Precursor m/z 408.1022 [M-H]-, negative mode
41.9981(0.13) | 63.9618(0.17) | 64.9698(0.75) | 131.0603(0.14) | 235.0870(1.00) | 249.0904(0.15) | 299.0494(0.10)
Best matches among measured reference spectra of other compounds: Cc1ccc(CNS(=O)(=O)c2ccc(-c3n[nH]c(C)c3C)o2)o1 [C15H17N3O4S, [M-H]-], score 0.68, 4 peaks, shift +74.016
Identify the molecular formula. C21H19N3O4S
Main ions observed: 299.0494 C15H11N2O3S-; 235.0870 C15H11N2O-; 64.9698 HO2S-; 63.9618 O2S-
Tentative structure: Cc1ccc(-c2noc(-c3cccc(S(=O)(=O)NCc4ccc(C)o4)c3)n2)cc1
Chemical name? N-[(5-METHYLFURAN-2-YL)METHYL]-3-[3-(4-METHYLPHENYL)-1,2,4-OXADIAZOL-5-YL]BENZENE-1-SULFONAMIDE
Which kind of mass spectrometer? Orbitrap ID-X
Which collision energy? NCE 45%
